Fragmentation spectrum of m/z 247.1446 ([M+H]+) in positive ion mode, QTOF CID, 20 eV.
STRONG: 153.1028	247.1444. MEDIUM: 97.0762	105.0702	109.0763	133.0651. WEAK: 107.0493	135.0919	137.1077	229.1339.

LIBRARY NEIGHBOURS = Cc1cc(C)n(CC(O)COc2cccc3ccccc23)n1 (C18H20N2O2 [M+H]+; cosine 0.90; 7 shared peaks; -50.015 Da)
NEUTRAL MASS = 246.1368
CANDIDATE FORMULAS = C14H18N2O2 (+2.0 ppm), C11H19FN2O3 (-2.6 ppm), C9H18F4N2O (+7.3 ppm); 8 CHNOPSFCl formulas within 10 ppm
FORMULA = C14H18N2O2
FRAGMENTS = 153.1028 C8H13N2O+, 133.0651 C9H9O+, 109.0763 C6H9N2+, 105.0702 C8H9+, 97.0762 C5H9N2+
SMILES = c1(C)cc(C)n(CC(O)COc2ccccc2)n1
